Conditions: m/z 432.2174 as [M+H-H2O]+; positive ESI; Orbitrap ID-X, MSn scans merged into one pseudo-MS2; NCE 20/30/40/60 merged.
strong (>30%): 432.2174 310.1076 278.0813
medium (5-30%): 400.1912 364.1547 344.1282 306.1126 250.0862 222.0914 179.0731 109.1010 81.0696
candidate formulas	C28H35NS2 (-0.9 ppm), C22H34F3NO3S (-1.0 ppm), C27H31NO5 (+1.0 ppm), C19H32F5NO5 (+1.4 ppm), C14H34Cl2FN9O2 (+2.3 ppm); 67 CHNOPSFCl formulas within 5 ppm
formula	C27H31NO5
neutral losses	CH4O (methanol) to 400.1912
class	Organoheterocyclic compounds > Quinolines and derivatives > Phenylquinolines
groups	lactam; alcohol; methoxy; benzene ring; prenyl
smiles	COc1ccc(C2(O)c3c(ccc4c3OC(C)(CCC=C(C)C)C=C4)NC(=O)C2OC)cc1
